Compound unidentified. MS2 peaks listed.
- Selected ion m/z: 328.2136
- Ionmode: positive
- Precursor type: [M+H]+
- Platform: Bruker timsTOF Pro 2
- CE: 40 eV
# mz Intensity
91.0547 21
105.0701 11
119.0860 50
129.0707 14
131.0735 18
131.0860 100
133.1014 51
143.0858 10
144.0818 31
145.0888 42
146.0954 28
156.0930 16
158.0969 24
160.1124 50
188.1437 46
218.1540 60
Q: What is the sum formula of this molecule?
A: C18H25N5O
Q: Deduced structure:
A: c1(CN2CC(c3cc(C)ccc3C)OCC2C)nnnn1C1CC1
